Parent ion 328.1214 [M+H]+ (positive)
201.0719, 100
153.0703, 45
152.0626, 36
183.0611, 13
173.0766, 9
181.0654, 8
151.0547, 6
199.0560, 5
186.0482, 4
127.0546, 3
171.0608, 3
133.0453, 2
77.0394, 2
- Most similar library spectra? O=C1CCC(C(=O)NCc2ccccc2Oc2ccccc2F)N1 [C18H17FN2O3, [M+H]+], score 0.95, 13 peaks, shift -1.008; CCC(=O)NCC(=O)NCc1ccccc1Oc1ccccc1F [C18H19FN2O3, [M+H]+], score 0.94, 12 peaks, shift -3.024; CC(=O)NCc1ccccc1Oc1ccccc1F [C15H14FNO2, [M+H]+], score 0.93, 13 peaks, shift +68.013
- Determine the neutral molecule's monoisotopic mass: 327.1132
- Formulas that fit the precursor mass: C10H22ClN5O3S (+2.9 ppm), C16H14FN5O2 (+3.0 ppm), C11H15ClFN9 (+5.6 ppm), C13H24ClFNO3P (-7.7 ppm); 48 CHNOPSFCl formulas within 10 ppm
- Which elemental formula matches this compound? C16H14FN5O2
- Formula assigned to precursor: C16H15FN5O2+
- Assign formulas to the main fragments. 201.0719 C13H10FO+, 199.0560 C13H8FO+, 183.0611 C13H8F+, 173.0766 C12H10F+, 153.0703 C12H9+, 151.0547 C12H7+
- Which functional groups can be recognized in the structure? amide, benzene ring, aryl fluoride
- Top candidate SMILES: O=C(Cn1cnnn1)NCc1ccccc1Oc1ccccc1F
- MS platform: Bruker timsTOF Pro 2
- Which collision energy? stepped 20/40/60 eV
- Collision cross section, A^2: 172.0
